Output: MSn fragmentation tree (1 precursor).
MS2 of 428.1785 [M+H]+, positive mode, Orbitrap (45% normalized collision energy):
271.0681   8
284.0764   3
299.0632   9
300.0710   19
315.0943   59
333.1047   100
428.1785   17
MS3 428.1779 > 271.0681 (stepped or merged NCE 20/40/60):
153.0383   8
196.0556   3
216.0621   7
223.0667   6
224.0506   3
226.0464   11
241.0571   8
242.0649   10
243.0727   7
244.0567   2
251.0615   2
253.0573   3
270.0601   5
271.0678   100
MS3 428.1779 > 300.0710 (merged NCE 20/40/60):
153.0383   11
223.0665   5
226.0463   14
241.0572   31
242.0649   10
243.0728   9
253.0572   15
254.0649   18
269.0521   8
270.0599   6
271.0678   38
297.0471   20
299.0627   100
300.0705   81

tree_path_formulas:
C23H24F2N3O3+ -(C8H15NO2)-> C15H9F2N2O+
C23H24F2N3O3+ -(C7H14NO)-> C16H10F2N2O2+
Q: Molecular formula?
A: C23H23F2N3O3
Q: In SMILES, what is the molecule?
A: O(C)c1cc2c(Nc3ccc(F)c(F)c3)cc(C(=O)N3CCCCC3)nc2cc1OC
Q: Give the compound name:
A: N-(3,4-DIFLUOROPHENYL)-6,7-DIMETHOXY-2-(PIPERIDINE-1-CARBONYL)QUINOLIN-4-AMINE
